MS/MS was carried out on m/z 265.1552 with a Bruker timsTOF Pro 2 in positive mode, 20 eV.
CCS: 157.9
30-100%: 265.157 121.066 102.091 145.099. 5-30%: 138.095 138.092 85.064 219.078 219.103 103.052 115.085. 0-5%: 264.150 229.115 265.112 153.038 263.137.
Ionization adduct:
[M+H]+
What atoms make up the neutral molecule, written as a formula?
C14H20N2O3
Does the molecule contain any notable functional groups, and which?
alcohol, urea, benzene ring
Top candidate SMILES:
CC1OCCC1NC(=O)NC(CO)c1ccccc1
